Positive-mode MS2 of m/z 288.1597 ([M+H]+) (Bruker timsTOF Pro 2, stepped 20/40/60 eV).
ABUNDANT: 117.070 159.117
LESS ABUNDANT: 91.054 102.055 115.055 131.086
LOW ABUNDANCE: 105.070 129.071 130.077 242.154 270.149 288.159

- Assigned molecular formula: C17H21NO3
- Identify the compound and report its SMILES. CC1(C)CCC(C(=O)NC2(C(=O)O)CC2)c2ccccc21
